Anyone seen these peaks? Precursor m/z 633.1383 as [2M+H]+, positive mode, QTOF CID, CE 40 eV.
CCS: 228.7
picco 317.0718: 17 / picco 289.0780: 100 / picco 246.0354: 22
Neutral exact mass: 316.0648. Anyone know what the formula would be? C13H17ClN2O3S. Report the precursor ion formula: C26H35Cl2N4O6S2+. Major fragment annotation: 317.0718 C13H18ClN2O3S+, 246.0354 C10H13ClNO2S+. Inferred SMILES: Cc1cccc(Cl)c1S(=O)(=O)N1CCCNC(=O)C1C.
